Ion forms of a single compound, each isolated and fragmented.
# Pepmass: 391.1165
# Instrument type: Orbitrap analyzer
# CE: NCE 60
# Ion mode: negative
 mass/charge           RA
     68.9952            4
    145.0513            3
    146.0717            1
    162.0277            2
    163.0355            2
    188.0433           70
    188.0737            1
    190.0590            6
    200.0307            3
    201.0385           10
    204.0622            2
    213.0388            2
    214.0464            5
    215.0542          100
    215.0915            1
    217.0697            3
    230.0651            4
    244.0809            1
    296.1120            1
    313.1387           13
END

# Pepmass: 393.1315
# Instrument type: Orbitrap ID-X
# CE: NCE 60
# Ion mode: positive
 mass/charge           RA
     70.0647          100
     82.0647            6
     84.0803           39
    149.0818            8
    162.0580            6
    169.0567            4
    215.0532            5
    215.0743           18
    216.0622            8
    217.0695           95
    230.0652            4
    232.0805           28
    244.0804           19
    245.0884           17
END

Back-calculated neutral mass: 392.1238 from 391.1165 as [M-H]-; 392.1242 from 393.1315 as [M+H]+.
Q: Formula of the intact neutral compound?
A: C14H19F3N6O2S
Q: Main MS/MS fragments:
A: from the [M-H]- precursor, 313.1387 C13H16F3N6-; 145.0513 C7H5N4-; 68.9952 CF3-
Q: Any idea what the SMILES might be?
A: Cc1c(NCC2CCCN2S(C)(=O)=O)nn2c(C(F)(F)F)nnc2c1C
